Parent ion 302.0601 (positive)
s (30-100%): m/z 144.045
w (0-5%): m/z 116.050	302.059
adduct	[M+H]+
candidate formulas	C11H12FN3O4S (-1.4 ppm), C8H10F3N3O6 (+2.2 ppm), C14H11N3O3S (+2.4 ppm), C14H11F4NS (-6.7 ppm); 52 CHNOPSFCl formulas within 10 ppm
formula	C14H11N3O3S
smiles	O=C(O)c1csc(CNC(=O)c2cccc3cc[nH]c23)n1
instrument	Bruker timsTOF Pro 2
collision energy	20 eV
ccs	167.5
